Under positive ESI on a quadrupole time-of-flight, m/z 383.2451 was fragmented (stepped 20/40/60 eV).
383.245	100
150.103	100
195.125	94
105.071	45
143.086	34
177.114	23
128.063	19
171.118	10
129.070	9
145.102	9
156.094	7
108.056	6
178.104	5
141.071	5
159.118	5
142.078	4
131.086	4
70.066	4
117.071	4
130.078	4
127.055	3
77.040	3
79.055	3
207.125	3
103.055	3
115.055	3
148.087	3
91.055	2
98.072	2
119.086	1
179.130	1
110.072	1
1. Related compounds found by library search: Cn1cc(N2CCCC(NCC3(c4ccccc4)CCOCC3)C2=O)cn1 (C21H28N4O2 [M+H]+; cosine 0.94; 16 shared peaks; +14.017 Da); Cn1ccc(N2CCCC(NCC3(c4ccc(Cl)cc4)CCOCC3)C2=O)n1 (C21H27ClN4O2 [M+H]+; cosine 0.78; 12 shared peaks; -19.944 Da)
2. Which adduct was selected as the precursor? [M+H]+
3. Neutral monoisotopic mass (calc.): 382.2369
4. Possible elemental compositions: C22H30N4O2 (+2.5 ppm), C12H28F2N10O2 (+3.5 ppm), C19H36F2O3S (+6.5 ppm), C19H31F5N2 (-7.6 ppm), C18H26N10 (+9.5 ppm); 43 CHNOPSFCl formulas within 10 ppm
5. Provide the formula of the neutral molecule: C22H30N4O2
6. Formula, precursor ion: C22H31N4O2+
7. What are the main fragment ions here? 195.125 C9H15N4O+; 150.103 C8H12N3+; 105.071 C8H9+
8. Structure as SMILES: Cc1ccccc1C1(CNC2CCCN(c3cnn(C)c3)C2=O)CCOCC1
